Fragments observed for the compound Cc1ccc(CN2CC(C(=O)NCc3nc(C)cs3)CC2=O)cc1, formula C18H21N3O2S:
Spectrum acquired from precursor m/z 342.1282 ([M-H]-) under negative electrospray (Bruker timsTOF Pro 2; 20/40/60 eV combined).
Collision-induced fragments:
strong (>30%): 342.1286 [C18H20N3O2S-] 98.0073 [C4H4NS-] 209.0389 [C9H9N2O2S-]
medium (5-30%): 216.1040 [C13H14NO2-]
weak (<5%): 202.0867 [C12H12NO2-] 214.0893 70.9961 214.0845
Ion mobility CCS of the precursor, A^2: 189.9
